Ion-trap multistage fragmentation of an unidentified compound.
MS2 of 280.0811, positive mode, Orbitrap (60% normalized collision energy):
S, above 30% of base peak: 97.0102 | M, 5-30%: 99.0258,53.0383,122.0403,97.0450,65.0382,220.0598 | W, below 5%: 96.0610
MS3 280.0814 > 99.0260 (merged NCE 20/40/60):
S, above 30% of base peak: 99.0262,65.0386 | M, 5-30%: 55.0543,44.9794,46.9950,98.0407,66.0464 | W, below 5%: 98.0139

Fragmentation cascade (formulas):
C12H15BNO4S+ -(C7H8BNO4)-> C5H7S+
By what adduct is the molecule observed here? [M+H-H2O]+. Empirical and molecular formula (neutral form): C12H16BNO5S. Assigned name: Vaborbactam. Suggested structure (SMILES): O=C(O)CC1CCC(NC(=O)Cc2cccs2)B(O)O1.
